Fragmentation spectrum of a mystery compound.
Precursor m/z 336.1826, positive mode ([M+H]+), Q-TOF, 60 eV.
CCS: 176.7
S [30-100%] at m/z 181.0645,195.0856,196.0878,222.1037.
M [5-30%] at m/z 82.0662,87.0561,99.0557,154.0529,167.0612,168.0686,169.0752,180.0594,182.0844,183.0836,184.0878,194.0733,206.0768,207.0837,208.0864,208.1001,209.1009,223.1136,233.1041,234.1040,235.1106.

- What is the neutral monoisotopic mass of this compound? 335.1746
- MS2 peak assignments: 234.1040 C15H12N3+, 222.1037 C14H12N3+, 196.0878 C12H10N3+
- Which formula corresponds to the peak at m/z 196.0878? C12H10N3+
- Neutral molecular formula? C19H21N5O
- Structure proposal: Cc1cccc2c(N3CCCC(N4CCNC4=O)C3)c(C#N)cnc12
